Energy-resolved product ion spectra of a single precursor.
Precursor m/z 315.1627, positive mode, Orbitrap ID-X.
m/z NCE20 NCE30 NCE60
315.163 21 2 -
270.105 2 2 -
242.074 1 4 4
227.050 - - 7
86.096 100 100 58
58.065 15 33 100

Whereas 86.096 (C5H12N+) is the most intense fragment under gentle conditions, 58.065 (C3H8N+) prevails under harsh ones.
adduct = [M+H]+
fragments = 86.096 C5H12N+, 58.065 C3H8N+
formula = C19H23ClN2
class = Benzazepines / Dibenzazepines
smiles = CN(C)CCCN1c2ccccc2CCc2ccc(Cl)cc21
name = clomipramine
